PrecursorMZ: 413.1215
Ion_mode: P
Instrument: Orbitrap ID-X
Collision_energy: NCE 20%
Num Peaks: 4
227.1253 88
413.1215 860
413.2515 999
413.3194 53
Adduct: [M+Na]+
Neutral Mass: 390.1315
Candidate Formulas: C16H19ClN8O2 (+0.8 ppm), C12H24ClFN4O7 (+1.3 ppm), C20H22O8 (+2.1 ppm), C15H27N4O2PS2 (+2.5 ppm), C16H26F4O2S2 (+3.2 ppm); 71 CHNOPSFCl formulas within 5 ppm
Formula: C20H22O8
Rdbe: 10
